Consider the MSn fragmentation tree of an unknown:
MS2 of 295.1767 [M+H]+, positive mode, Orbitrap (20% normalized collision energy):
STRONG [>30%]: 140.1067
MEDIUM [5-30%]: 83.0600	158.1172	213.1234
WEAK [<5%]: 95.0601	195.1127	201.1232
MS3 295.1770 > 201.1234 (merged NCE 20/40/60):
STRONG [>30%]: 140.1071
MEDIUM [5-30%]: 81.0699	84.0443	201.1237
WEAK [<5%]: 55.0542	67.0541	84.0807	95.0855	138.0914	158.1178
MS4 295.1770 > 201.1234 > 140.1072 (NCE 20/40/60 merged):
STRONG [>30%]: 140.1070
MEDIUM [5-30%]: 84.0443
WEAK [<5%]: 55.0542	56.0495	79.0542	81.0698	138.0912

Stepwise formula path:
C14H23N4O3+ -(C5H6N2)-> C9H17N2O3+ -(CH3NO2)-> C8H14NO+
Formula: C14H22N4O3
Smiles: Cc1[nH]ncc1CNC(=O)N1CCCCC1CCC(=O)O
